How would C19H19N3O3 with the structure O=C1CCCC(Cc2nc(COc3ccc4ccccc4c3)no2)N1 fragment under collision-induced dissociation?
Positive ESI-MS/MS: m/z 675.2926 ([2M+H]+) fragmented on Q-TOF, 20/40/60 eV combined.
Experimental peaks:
Minor (≤ 5 %) | 182.061, 140.072
Intermediate (5–30 %) | 241.098, 158.061, 98.061
Dominant (> 30 %) | 338.151, 199.087
CCS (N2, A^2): 241.8
